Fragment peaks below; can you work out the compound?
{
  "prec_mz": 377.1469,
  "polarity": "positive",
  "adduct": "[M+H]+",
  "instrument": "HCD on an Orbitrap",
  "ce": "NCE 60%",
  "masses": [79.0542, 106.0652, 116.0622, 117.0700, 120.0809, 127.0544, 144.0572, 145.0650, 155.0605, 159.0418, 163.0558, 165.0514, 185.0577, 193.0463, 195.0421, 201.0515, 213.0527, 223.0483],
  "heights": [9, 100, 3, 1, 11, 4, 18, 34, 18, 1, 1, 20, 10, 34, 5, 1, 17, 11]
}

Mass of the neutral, [M+H]+ basis: 377.1469 - 1.0073 = 376.1396 Da
Accurate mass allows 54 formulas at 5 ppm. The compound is C20H19F3N2O2 (-0.6 ppm, 11 rings plus double bonds).
Product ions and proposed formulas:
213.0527 C11H8F3O+, loss of C9H12N2O
193.0463 C11H7F2O+, loss of C9H13FN2O
185.0577 C10H8F3+, loss of C10H12N2O2
165.0514 C10H7F2+, loss of C10H13FN2O2
155.0605 C10H7N2+, loss of C10H13F3O2
145.0650 C10H9O+, loss of C10H11F3N2O
144.0572 C10H8O+, loss of C10H12F3N2O
120.0809 C8H10N+, loss of C12H10F3NO2
106.0652 C7H8N+, loss of C13H12F3NO2
Assigned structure CNC(=O)C(NC(=O)C1CC1c1ccc(C(F)(F)F)cc1)c1ccccc1; molecular formula C20H19F3N2O2.
Alternative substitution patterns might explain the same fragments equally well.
